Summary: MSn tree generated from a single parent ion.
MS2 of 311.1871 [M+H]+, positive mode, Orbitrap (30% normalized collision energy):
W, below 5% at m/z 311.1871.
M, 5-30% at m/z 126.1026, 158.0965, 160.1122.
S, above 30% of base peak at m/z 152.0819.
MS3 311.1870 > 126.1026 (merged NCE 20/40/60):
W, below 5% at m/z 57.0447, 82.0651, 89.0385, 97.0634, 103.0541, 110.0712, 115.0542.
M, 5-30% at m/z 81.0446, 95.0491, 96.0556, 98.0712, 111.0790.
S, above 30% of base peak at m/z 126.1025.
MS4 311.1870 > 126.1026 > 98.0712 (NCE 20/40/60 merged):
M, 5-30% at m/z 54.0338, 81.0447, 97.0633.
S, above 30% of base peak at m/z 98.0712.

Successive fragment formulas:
C18H23N4O+ -(C12H11NO)-> C6H12N3+ -(C2H4)-> C4H8N3+
What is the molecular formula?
C18H22N4O
Identify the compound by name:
N-(3-ethyl-1-methyl-1H-pyrazol-5-yl)-2-(1-methyl-1H-indol-3-yl)propanamide
Annotated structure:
CCc1cc(NC(=O)C(C)c2cn(C)c3ccccc23)n(C)n1
